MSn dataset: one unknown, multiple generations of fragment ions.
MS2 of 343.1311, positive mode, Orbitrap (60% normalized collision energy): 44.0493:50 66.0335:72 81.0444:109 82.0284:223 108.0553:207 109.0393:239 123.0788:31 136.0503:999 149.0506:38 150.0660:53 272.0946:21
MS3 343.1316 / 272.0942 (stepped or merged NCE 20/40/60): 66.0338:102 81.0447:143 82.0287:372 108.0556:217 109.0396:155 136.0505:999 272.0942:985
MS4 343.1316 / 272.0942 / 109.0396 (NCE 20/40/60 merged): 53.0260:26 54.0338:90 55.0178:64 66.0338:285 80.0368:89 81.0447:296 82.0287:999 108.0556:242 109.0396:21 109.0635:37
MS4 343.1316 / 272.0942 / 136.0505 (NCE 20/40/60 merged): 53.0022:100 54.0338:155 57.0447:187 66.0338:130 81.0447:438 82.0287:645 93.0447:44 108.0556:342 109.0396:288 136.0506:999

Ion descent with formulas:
C16H16FN6O2+, minus C3H5NO gives C13H11FN5O+
Adduct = [M+H]+
Formula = C16H15FN6O2
Smiles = CNC(=O)CN(C)c1ncncc1-c1nc(-c2ccccc2F)no1
